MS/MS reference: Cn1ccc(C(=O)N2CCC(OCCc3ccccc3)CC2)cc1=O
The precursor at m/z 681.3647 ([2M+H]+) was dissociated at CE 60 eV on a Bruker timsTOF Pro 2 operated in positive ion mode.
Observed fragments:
80.050 40
105.071 127
108.046 50
122.059 44
136.040 970
165.066 106
177.066 603
219.113 999
237.124 81
341.187 812
Ion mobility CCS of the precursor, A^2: 266.1
